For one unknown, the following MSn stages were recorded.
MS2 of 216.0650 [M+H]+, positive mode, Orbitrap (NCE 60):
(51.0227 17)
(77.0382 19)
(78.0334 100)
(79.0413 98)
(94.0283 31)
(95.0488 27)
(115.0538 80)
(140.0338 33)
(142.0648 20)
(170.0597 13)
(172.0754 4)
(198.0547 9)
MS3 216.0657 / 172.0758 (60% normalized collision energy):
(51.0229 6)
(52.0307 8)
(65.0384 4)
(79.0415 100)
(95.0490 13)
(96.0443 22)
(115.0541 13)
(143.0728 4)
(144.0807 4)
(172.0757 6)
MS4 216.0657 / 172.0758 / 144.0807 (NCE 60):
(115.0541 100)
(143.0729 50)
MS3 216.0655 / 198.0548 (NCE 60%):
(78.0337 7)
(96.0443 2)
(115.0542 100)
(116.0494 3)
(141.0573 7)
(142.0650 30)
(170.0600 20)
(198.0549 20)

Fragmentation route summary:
C12H10NO3+, minus CO2 gives C11H10NO+, minus CO gives C10H10N+
C12H10NO3+, minus H2O gives C12H8NO2+
- Which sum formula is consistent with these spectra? C12H9NO3
- Top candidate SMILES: O=C(O)c1ccncc1Oc1ccccc1
- What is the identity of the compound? 3-phenoxypyridine-4-carboxylic acid
